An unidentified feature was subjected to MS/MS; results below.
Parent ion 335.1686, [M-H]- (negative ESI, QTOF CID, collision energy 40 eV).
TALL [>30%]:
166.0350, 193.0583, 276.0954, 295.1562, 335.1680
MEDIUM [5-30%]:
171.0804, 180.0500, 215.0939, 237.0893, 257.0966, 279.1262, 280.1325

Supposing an [M-H]- ion, M works out to 335.1686 + 1.0073 = 336.1759 Da.
Mass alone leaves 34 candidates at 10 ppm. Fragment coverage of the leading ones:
C11H24N6O6 +0.4 ppm, 59%
C17H22F2N4O -0.9 ppm, 73%
C12H28N6OS2 -2.2 ppm, 59%
C12H20N10O2 -3.6 ppm, 68%
In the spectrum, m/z 257.0966 is attributed to C14H12FN3O- from C17H22F2N4O, which C12H20N10O2 cannot reproduce.
Best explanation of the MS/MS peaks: C17H22F2N4O (-0.9 ppm, RDBE 8).
Which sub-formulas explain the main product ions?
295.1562 C17H19N4O-, loss of F2H2
280.1325 C16H16N4O-, loss of CH5F2
279.1262 C16H15N4O-, loss of CH6F2
276.0954 C14H12F2N3O-, loss of C3H9N
257.0966 C14H12FN3O-, loss of C3H9FN
237.0893 C14H11N3O-, loss of C3H10F2N
166.0350 C8H4F2N2-, loss of C9H17N2O
Structural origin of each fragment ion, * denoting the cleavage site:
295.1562 *C(*)c1nc2c(C(=O)N3CCCCC3CN(C)C)cccc2[nH]1
276.0954 *C1CCCCN1C(=O)c1cccc2[nH]c(C(F)F)nc12
166.0350 *c1cccc2[nH]c(C(F)F)nc12
Formula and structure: C17H22F2N4O; CN(C)CC1CCCCN1C(=O)c1cccc2[nH]c(C(F)F)nc12
